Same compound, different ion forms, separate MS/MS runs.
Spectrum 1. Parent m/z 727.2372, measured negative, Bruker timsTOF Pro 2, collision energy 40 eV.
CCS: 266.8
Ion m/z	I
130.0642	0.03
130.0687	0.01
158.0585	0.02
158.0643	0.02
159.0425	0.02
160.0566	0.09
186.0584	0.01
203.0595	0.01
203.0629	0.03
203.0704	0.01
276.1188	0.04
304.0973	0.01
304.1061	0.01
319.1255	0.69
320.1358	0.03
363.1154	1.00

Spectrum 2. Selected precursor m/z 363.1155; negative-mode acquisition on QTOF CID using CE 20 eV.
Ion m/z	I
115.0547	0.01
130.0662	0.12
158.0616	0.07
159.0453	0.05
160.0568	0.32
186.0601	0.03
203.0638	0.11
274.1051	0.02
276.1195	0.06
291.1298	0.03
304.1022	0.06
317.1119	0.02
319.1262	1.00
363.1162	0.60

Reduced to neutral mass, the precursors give 364.1222 from 727.2372 as [2M-H]-, 364.1228 from 363.1155 as [M-H]-.
Formula:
C21H17FN2O3
What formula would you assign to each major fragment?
from the [2M-H]- precursor, 363.1154 C21H16FN2O3-, 319.1255 C20H16FN2O-, 203.0629 C11H8FN2O-, 160.0566 C10H7FN-, 130.0642 C9H8N-
Please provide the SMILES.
Cc1cc(C(=O)NC2(C(=O)O)Cc3ccccc3C2)c2ccc(F)cc2n1
Common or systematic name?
2-(7-fluoro-2-methylquinoline-4-amido)-2,3-dihydro-1H-indene-2-carboxylic acid
